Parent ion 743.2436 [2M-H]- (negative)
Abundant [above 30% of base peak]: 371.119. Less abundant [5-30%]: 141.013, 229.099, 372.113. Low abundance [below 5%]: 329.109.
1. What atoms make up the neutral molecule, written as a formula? C18H20N4O3S
2. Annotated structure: CC(=O)Nc1nc(C(=O)Nc2cc(C(=O)NCC3CC3)ccc2C)cs1
3. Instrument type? Bruker timsTOF Pro 2
4. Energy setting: stepped 20/40/60 eV
5. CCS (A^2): 265.1
